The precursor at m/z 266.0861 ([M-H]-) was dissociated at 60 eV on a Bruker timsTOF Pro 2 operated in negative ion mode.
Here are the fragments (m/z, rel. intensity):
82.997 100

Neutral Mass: 267.0929
Candidate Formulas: C13H17NO3S (+1.7 ppm), C8H12F3N5O2 (-3.5 ppm), C8H18ClN5OS (+4.9 ppm), C7H18N5O2PS (+5.6 ppm); 16 CHNOPSFCl formulas within 10 ppm
Formula: C13H17NO3S
Smiles: O=C(O)CC1CCCCC1NC(=O)c1cccs1
